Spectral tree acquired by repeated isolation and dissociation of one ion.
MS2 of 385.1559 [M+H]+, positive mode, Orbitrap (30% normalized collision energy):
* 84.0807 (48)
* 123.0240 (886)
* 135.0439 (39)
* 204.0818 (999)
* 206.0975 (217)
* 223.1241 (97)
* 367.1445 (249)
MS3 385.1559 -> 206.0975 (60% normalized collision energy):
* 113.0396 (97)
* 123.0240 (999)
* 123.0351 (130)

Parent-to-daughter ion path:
C21H22FN2O4+ -(C9H9NO3)-> C12H13FNO+
Best-fit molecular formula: C21H21FN2O4. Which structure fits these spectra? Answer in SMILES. c1ccc(C(=O)N2CCC(NC(=O)Cc3cccc(C(=O)O)c3)CC2)c(F)c1.
